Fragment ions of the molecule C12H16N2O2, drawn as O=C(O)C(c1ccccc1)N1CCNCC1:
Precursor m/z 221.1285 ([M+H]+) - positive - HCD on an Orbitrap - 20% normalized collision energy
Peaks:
221.1284 (999) C12H17N2O2+
175.1230 (533) C11H15N2+
87.0915 (340) C4H11N2+
135.0440 (144) C8H7O2+
85.0759 (128) C4H9N2+
86.0837 (111) C4H10N2+
